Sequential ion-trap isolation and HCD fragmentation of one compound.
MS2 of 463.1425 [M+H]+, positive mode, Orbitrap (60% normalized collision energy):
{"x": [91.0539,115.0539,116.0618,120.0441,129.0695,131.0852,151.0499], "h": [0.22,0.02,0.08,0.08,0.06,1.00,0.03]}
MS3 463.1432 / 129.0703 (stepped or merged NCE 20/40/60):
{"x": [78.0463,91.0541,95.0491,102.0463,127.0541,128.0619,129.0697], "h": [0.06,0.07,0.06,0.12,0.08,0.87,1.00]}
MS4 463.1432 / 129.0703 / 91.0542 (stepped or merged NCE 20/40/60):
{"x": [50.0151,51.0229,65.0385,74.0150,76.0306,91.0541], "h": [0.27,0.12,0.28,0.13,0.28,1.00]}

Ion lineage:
C24H23N4O4S+, minus C14H14N4O4S gives C10H9+, minus C3H2 gives C7H7+
{"formula": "C24H22N4O4S", "smiles": "c1cc(NS(=O)(=O)c2ccc3[nH]c(=O)[nH]c3c2)ccc1C(=O)NCc1ccc2c(c1)CCC2"}
